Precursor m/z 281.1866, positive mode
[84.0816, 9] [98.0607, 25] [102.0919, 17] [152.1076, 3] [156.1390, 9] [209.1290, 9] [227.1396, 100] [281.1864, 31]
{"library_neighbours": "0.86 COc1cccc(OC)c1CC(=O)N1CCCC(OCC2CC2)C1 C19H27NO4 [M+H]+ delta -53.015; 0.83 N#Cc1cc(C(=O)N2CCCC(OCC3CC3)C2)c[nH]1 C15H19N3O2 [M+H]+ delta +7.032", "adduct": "[M+H]+", "formula": "C15H24N2O3", "fragments": "227.1396 C11H19N2O3+; 209.1290 C11H17N2O2+; 156.1390 C9H18NO+; 152.1076 C9H14NO+; 102.0919 C5H12NO+; 98.0607 C5H8NO+; 84.0816 C5H10N+", "smiles": "O=C1CCCC(C(=O)N2CCC(OCC3CC3)CC2)N1", "instrument": "Bruker timsTOF Pro 2", "collision_energy": "20 eV", "ccs": "173.2"}
